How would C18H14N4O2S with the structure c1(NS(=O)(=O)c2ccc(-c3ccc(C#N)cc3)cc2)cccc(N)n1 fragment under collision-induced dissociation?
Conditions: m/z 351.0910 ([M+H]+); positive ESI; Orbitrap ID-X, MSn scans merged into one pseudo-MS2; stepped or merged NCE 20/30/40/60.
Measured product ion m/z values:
54.0339 23
55.0417 19
65.0260 11
81.0447 6
82.0525 91
92.0369 5 C5H4N2+
109.0634 100 C5H7N3+
285.1140 2
351.0910 12 C18H15N4O2S+
